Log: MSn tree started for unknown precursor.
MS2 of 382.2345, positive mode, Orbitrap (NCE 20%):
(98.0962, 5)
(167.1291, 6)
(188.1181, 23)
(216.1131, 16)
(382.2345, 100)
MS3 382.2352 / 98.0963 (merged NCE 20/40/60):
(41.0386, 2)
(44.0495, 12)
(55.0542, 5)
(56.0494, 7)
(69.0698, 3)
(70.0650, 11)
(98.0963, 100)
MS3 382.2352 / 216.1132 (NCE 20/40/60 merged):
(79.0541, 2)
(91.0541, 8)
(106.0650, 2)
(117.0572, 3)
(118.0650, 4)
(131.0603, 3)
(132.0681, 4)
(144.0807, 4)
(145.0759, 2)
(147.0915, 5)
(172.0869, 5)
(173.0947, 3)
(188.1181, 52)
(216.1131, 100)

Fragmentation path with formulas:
C20H28N7O+, minus C14H16N6O gives C6H12N+
C20H28N7O+, minus C8H14N4 gives C12H14N3O+
- Which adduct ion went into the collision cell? [M+H]+
- What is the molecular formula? C20H27N7O
- Elucidated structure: c1(C)nn(C)c2nc(C)c(CC(=O)N3CCCC(Cn4ccnn4)C3)c(C)c12
